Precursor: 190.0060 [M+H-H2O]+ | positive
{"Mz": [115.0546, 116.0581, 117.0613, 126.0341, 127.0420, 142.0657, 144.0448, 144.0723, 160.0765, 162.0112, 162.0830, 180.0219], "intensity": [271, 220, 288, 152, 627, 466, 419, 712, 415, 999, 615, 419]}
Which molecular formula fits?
C10H6ClNO2
Major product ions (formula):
162.0112 C9H5ClN+; 127.0420 C9H5N+; 126.0341 C9H4N+
Which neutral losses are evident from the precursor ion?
CO (carbon monoxide) to 162.0112
Sum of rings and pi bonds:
8
What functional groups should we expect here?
carboxylic acid; benzene ring; pyridine; aryl chloride
Output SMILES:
O=C(O)c1ccc(Cl)c2cccnc12
Which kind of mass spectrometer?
Orbitrap ID-X
CE:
NCE 45
